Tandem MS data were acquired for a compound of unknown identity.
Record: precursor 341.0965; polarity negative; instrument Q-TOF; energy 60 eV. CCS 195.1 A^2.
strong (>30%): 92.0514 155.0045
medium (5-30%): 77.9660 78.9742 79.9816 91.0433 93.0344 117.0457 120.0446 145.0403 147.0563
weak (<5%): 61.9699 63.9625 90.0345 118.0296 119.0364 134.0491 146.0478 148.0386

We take [M-H]-, so the intact neutral weighs 341.0965 + 1.0073 = 342.1038 Da.
With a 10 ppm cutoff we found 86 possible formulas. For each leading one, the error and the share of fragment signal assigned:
C18H18N2O3S -0.1 ppm, 100%
C12H19N6O2PS +2.9 ppm, 100%
C15H19FN2O4S -3.4 ppm, 100%
C11H15FN8O2S +4.4 ppm, 100%
Tie-break: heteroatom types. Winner C18H18N2O3S (-0.1 ppm, RDBE 11); runner-up C12H19N6O2PS needs more element kinds.
Observed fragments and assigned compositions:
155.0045 C6H5NO2S-, loss of C12H12NO
120.0446 C7H6NO-, loss of C11H11NO2S
92.0514 C6H6N-, loss of C12H11NO3S
91.0433 C6H5N-, loss of C12H12NO3S
79.9816 H2NO2S-, loss of C18H15NO
Give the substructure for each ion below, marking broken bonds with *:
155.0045 *c1ccc(S(N)(=O)=O)cc1
120.0446 *NC(=O)c1ccc(*)cc1
79.9816 *S(N)(=O)=O
Answer: C18H18N2O3S, NS(=O)(=O)c1ccc(C(=O)NC2C3CCc4ccccc4C32)cc1
